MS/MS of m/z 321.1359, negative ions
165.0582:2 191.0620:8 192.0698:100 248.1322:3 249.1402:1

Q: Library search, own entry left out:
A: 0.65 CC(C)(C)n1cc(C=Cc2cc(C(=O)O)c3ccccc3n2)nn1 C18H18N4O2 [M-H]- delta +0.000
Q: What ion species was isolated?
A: [M-H]-
Q: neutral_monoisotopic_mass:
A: 322.1430
Q: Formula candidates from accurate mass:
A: C18H18N4O2 (+0.6 ppm), C11H18N10S (-1.5 ppm), C13H19ClN8 (+3.3 ppm), C13H24FN2O4P (-8.1 ppm); 38 CHNOPSFCl formulas within 10 ppm
Q: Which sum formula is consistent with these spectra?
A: C18H18N4O2
Q: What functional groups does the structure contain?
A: carboxylic acid, benzene ring, pyridine
Q: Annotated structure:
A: CC(C)(C)n1cc(C=Cc2ccc3cc(C(=O)O)ccc3n2)nn1
Q: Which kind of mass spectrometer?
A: Bruker timsTOF Pro 2
Q: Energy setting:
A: 40 eV
Q: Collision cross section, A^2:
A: 200.5
